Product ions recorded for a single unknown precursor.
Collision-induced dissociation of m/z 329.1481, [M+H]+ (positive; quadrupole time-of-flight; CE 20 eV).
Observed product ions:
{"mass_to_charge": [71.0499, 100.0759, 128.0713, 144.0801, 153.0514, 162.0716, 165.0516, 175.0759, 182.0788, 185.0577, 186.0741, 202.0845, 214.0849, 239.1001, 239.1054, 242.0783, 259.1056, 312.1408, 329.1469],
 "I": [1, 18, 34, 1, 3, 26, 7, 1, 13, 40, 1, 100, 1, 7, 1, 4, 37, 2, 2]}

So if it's [M+H]+, the molecule itself is 329.1481 - 1.0073 = 328.1408 Da.
The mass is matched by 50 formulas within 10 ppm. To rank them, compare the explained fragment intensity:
C16H19F3N2O2 +2.9 ppm, 98%
C12H29N2O2PS2 +0.1 ppm, 97%
C14H16N8O2 +3.7 ppm, 91%
Result: C16H19F3N2O2 (+2.9 ppm, RDBE 7). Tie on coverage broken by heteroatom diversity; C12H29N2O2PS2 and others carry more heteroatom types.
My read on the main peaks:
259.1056 C12H14F3N2O+, loss of C4H6O
202.0845 C10H11F3N+, loss of C6H9NO2
185.0577 C10H8F3+, loss of C6H12N2O2
162.0716 C10H9FN+, loss of C6H11F2NO2
128.0713 C6H10NO2+, loss of C10H10F3N
Possible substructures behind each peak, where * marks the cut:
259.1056 *NCC(=O)NC1CC1c1ccccc1C(F)(F)F
202.0845 *NC1CC1c1ccccc1C(F)(F)F
185.0577 *C1CC1c1ccccc1C(F)(F)F
128.0713 *C(=O)CNC(=O)CCC
Compound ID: N-[({2-[2-(trifluoromethyl)phenyl]cyclopropyl}carbamoyl)methyl]butanamide; molecular formula C16H19F3N2O2; SMILES CCCC(=O)NCC(=O)NC1CC1c1ccccc1C(F)(F)F
